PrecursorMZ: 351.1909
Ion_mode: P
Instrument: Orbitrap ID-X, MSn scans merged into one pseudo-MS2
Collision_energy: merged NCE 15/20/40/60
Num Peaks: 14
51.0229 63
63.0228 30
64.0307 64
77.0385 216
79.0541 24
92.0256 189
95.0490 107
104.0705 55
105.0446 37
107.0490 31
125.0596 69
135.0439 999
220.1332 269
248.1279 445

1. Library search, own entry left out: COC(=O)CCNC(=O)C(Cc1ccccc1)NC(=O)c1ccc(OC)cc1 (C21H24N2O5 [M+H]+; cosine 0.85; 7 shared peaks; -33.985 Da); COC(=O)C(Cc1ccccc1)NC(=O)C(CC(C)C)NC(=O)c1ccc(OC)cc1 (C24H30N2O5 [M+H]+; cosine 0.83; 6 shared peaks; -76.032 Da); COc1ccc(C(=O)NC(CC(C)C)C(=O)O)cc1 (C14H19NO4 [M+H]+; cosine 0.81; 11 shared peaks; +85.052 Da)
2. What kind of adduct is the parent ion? [M+H]+
3. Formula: C18H26N2O5
4. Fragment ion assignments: 248.1279 C14H18NO3+, 220.1332 C13H18NO2+, 135.0439 C8H7O2+, 125.0596 C7H9O2+, 95.0490 C6H7O+, 92.0256 C6H4O+, 77.0385 C6H5+, 64.0307 C5H4+
5. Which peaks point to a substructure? 135.0439 = methylenedioxybenzyl or methoxybenzoyl, 77.0385 = phenyl
6. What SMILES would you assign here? COC(=O)CCNC(=O)C(CC(C)C)NC(=O)c1ccc(OC)cc1
